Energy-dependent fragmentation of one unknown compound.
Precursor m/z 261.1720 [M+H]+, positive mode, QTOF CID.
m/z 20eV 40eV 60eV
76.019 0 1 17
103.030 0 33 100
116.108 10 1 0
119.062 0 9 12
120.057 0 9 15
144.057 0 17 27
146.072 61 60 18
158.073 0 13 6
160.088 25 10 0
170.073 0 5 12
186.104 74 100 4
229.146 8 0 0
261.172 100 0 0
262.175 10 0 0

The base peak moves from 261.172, C14H21N4O+, at the lowest energy to 103.030, C6H3N2+, at the highest.
- From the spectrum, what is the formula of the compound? C14H20N4O
- Candidate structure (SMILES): COCCN1CCN(c2ccc(C#N)cn2)CC1C
- What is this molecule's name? 6-[4-(2-methoxyethyl)-3-methylpiperazin-1-yl]pyridine-3-carbonitrile
